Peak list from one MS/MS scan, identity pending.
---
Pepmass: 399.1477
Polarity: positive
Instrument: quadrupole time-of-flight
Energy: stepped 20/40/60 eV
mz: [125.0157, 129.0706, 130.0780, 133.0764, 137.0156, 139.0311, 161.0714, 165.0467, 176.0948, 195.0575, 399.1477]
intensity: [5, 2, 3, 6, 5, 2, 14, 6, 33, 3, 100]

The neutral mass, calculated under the [M+H]+ assumption, is 399.1477 - 1.0073 = 398.1404 Da.
Accurate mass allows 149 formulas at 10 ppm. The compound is C22H23ClN2O3 (+1.8 ppm, 12 rings plus double bonds).
Annotated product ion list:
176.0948 C10H12N2O+, loss of C12H12ClO2
165.0467 C10H10Cl+, loss of C12H14N2O3
161.0714 C9H9N2O+, loss of C13H15ClO2
137.0156 C8H6Cl+, loss of C14H18N2O3
133.0764 C8H9N2+, loss of C14H15ClO3
The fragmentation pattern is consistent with CN1C(=O)CCc2cc(NC(=O)C3(c4ccc(Cl)cc4)CCOCC3)ccc21, formula C22H23ClN2O3.
